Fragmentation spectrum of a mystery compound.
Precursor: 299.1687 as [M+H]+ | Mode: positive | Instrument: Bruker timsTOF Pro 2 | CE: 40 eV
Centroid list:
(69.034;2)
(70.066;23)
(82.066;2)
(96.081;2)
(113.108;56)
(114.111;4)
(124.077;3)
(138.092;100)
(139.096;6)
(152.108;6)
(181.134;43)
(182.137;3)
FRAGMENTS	181.134 C10H17N2O+; 152.108 C9H14NO+; 138.092 C8H12NO+; 113.108 C6H13N2+; 70.066 C4H8N+
FORMULA	C14H20F2N4O
GROUPS	amide, tertiary amine, piperidine, imidazole
SMILES	FC(F)n1ccnc1CN1CCC(NC(=O)C2CC2)CC1
